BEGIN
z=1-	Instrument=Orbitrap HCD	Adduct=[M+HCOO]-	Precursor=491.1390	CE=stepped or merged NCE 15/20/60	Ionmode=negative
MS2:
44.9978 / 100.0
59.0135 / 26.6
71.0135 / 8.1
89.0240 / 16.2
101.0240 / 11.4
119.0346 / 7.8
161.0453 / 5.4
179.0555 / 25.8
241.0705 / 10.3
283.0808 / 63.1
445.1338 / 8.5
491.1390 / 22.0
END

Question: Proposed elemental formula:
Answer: C19H26O12
Question: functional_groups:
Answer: ester, alcohol, methoxy, glycoside
Question: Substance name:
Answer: Daphylloside
Question: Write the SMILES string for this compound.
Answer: COC(=O)C1=COC(OC2OC(CO)C(O)C(O)C2O)C2C(COC(C)=O)=CC(O)C12
Question: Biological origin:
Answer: Galium mollugo, Oldenlandia herbacea, Galium macedonicum, Galium album, among others
